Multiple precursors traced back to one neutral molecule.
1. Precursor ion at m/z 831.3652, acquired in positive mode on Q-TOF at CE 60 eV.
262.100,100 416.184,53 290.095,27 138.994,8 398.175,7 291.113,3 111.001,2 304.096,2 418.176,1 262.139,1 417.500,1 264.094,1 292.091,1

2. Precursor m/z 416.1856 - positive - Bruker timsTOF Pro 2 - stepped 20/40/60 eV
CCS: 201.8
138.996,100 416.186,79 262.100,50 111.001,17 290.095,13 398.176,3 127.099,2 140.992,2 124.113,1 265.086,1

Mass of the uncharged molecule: 415.1790 from 831.3652 as [2M+H]+, 415.1783 from 416.1856 as [M+H]+.
- Which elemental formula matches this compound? C21H26ClN5O2
- For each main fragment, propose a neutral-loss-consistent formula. from the [M+H]+ precursor, 290.095 C16H17ClNO2+; 262.100 C15H17ClNO+; 138.996 C7H4ClO+; 111.001 C6H4Cl+
- SMILES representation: CCn1cnnc1CNC(=O)C1CC2CCCCC2N1C(=O)c1cccc(Cl)c1
